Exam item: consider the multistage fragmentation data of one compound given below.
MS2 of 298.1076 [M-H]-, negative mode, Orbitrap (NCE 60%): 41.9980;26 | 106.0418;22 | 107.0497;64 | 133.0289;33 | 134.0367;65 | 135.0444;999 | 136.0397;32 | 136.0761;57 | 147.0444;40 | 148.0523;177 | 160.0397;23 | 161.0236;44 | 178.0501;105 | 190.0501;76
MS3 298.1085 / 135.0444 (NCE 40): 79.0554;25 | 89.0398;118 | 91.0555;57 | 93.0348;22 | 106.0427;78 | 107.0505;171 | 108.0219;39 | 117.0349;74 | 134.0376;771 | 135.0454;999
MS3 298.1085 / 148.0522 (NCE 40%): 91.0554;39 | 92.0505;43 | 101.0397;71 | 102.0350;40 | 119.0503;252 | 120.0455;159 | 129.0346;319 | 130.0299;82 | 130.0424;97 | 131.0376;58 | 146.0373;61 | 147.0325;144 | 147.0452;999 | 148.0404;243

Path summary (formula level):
C17H16NO4-, minus C9H9NO2 gives C8H7O2-
C17H16NO4-, minus C8H8NO2 gives C9H8O2-
- Based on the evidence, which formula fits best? C17H17NO4
- SMILES: O=C(C=Cc1ccc(O)c(O)c1)NCCc1ccc(O)cc1
- Which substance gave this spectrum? n-trans-caffeoyltyramine
